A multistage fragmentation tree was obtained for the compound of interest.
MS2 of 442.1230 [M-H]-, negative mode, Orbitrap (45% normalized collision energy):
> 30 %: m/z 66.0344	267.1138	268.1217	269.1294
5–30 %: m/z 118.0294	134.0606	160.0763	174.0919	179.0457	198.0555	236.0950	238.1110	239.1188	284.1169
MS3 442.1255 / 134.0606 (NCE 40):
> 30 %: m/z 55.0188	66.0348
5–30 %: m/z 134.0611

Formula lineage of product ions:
C22H21FN3O4S-, minus C14H13FN2O3S gives C8H8NO-
- What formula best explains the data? C22H22FN3O4S
- Give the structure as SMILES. COc1ccc(CN(C(=O)c2cc(S(=O)(=O)Nc3ccccc3F)c[nH]2)C2CC2)cc1
